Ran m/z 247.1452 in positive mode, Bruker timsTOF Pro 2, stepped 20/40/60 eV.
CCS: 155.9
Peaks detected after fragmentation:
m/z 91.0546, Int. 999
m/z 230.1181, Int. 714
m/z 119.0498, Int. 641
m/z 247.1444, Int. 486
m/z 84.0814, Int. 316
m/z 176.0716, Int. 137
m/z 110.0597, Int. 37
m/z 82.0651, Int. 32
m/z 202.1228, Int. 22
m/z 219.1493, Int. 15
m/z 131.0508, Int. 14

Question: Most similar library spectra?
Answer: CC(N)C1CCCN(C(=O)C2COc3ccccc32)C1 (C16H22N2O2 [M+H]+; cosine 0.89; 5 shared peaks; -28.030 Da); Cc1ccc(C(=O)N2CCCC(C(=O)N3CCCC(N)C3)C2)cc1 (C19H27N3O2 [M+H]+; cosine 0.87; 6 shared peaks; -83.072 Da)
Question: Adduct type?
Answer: [M+H]+
Question: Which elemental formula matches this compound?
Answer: C14H18N2O2
Question: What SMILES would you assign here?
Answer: NC1CCN(C(=O)C2Cc3ccccc3O2)CC1
